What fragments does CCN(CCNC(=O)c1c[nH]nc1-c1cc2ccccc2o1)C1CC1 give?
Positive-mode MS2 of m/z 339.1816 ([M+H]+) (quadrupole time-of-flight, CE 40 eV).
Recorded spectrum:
[254.093, 95] = C14H12N3O2+|[211.051, 100] = C12H7N2O2+|[210.067, 82] = C12H8N3O+|[184.040, 4]|[183.056, 4] = C11H7N2O+|[182.071, 13] = C11H8N3+|[156.046, 6]|[155.062, 3] = C10H7N2+|[155.050, 3]|[112.113, 2] = C7H14N+.
Collision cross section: 183.9
